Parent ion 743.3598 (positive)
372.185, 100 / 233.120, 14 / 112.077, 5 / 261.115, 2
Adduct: [2M+H]+
Formula: C19H22FN5O2
Precursor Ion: C38H45F2N10O4+
Fragments: 112.077 C6H10NO+
Groups: amide; secondary amine; benzene ring; pyrrolidine; aryl fluoride
Smiles: c1(F)cccc(Cc2nnc3n2CCN(C(=O)C2CC4OCCC4N2)C3)c1
Instrument: Bruker timsTOF Pro 2
Collision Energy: 20/40/60 eV combined
Ccs: 255.2
